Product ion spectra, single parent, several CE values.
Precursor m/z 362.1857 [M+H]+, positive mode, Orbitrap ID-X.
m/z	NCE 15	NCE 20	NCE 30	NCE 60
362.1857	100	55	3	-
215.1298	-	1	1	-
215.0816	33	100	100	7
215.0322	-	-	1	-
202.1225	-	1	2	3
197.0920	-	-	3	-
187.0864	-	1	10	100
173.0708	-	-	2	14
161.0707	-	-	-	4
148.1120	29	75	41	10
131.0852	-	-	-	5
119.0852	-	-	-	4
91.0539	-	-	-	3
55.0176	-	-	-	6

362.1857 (C22H24N3O2+) dominates at low energy and 187.0864 (C11H11N2O+) at high energy.
Annotate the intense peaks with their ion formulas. 215.0816 C12H11N2O2+, 187.0864 C11H11N2O+, 173.0708 C10H9N2O+, 148.1120 C10H14N+
Neutral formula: C22H23N3O2
Which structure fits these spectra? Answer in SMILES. CC1CN(C(=O)CCCc2nc3ccccc3c(=O)[nH]2)Cc2ccccc21
